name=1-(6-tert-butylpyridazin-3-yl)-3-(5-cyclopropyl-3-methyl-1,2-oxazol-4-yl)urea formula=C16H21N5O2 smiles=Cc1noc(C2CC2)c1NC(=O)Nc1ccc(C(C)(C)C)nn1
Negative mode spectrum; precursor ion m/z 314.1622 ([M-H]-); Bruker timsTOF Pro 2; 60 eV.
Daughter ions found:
mz = 150.1033, y = 100, id = C8H12N3-
mz = 135.0808, y = 33
mz = 134.0716, y = 8, id = C7H8N3-
mz = 106.0654, y = 9, id = C7H8N-
